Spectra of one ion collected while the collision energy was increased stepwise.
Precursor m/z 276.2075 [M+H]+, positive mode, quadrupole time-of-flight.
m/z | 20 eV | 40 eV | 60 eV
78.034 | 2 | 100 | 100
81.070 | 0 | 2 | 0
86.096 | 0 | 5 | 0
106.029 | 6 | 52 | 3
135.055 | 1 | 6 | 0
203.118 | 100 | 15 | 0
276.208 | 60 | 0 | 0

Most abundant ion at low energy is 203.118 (C12H15N2O+); at high energy it is 78.034 (C5H4N+).
1. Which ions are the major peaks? 203.118 C12H15N2O+, 106.029 C6H4NO+, 78.034 C5H4N+
2. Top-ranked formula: C16H25N3O
3. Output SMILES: CCN(CC)CC1CCN(C(=O)c2ccccn2)CC1
4. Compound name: diethyl({[1-(pyridine-2-carbonyl)piperidin-4-yl]methyl})amine
